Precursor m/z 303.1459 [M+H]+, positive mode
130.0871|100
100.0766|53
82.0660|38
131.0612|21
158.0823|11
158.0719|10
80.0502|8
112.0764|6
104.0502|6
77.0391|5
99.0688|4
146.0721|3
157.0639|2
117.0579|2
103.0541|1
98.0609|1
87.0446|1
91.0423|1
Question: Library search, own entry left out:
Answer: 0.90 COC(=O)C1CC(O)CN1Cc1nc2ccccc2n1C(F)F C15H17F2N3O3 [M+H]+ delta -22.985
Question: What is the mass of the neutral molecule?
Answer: 302.1379
Question: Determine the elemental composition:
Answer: C15H18N4O3
Question: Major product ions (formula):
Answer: 158.0823 C7H12NO3+; 158.0719 C9H8N3+; 130.0871 C6H12NO2+; 100.0766 C5H10NO+; 82.0660 C5H8N+
Question: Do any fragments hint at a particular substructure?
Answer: 77.0391 = phenyl
Question: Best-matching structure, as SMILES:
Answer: c1nc(CN2CC(O)CC2C(=O)OC)n(-c2ccccc2)n1
Question: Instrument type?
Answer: Bruker timsTOF Pro 2
Question: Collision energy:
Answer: 60 eV
Question: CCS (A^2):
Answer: 169.6
